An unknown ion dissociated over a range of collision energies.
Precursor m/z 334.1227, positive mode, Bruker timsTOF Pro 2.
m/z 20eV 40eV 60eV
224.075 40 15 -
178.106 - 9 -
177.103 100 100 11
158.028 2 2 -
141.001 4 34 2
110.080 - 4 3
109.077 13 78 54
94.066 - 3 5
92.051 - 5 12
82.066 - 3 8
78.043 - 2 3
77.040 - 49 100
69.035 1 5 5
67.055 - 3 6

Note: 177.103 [C10H13N2O+] is the top peak at low CE, replaced by 77.040 [C6H5+] once the energy is high.
1. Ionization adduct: [M+H]+
2. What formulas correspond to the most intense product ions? 224.075 C11H14NO2S+, 177.103 C10H13N2O+, 141.001 C6H5O2S+, 109.077 C6H9N2+, 77.040 C6H5+
3. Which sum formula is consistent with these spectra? C16H19N3O3S
4. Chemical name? N-[1-(5-cyclopropyl-1,2,4-oxadiazol-3-yl)cyclopentyl]benzenesulfonamide
5. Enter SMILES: O=S(=O)(NC1(c2noc(C3CC3)n2)CCCC1)c1ccccc1
